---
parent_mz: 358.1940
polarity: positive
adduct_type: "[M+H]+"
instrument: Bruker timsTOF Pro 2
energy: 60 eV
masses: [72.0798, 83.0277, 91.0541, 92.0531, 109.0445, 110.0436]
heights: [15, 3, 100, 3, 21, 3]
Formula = C20H24FN3O2
Fragments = 109.0445 C7H6F+; 91.0541 C7H7+; 72.0798 C4H10N+
Diagnostic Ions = 109.0445 = fluorobenzyl, 91.0541 = benzyl/tropylium
Groups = amide; urea; benzene ring; aryl fluoride
Smiles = CCCC(NC(=O)NCc1ccc(F)cc1)C(=O)NCc1ccccc1
Name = N-benzyl-2-({[(4-fluorophenyl)methyl]carbamoyl}amino)pentanamide
